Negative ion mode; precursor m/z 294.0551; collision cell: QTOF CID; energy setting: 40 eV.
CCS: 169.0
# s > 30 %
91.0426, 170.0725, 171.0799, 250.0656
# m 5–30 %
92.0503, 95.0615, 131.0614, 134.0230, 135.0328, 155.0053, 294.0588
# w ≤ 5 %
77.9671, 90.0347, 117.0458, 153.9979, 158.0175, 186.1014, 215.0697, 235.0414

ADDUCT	[M-H]-
NEUTRAL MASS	295.0627
FORMULA	C12H13N3O4S
PRECURSOR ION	C12H12N3O4S-
NEUTRAL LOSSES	CO2 (carbon dioxide) to 250.0656
SMILES	Cc1nc(S(=O)(=O)Nc2ccc(C(=O)O)cc2)cn1C
